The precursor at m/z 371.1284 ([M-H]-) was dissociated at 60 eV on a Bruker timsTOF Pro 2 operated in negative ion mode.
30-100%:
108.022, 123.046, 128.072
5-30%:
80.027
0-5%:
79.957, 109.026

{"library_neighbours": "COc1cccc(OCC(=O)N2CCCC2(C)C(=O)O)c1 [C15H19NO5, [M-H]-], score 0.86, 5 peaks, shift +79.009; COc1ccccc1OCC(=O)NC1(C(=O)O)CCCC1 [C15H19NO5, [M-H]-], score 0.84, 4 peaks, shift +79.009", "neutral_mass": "372.1355", "formula": "C16H24N2O6S", "groups": "carboxylic acid, methoxy, sulfonamide, benzene ring, piperidine", "smiles": "COc1cccc(OC(C)CNS(=O)(=O)N2CCC(C(=O)O)CC2)c1"}
